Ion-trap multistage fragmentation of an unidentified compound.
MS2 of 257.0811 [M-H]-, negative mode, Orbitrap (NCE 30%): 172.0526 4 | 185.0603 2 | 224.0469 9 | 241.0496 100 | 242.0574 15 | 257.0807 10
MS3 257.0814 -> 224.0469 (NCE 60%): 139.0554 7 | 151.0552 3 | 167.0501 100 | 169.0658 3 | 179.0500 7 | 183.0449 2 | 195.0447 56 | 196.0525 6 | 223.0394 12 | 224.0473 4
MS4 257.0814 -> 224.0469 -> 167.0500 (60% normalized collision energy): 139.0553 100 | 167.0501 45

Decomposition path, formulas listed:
C15H13O4- -(CH5O)-> C14H8O3-
1. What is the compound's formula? C15H14O4
2. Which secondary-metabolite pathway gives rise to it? Shikimates and Phenylpropanoids; Stilbenoids; Monomeric stilbenes
3. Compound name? Isorhapontigenin
4. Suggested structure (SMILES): COc1cc(C=Cc2cc(O)cc(O)c2)ccc1O
